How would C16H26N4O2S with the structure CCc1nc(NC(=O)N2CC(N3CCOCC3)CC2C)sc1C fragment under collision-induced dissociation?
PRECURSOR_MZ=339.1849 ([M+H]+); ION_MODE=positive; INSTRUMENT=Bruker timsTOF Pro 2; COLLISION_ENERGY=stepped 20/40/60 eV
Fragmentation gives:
dominant (> 30 %): m/z 169.044 [C7H9N2OS+], 171.150 [C9H19N2O+]
intermediate (5–30 %): m/z 129.103 [C6H13N2O+], 154.020 [C6H6N2OS+], 155.082 [C7H11N2O2+]
minor (≤ 5 %): m/z 112.076 [C6H10NO+], 141.012 [C5H5N2OS+]
CCS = 264.6
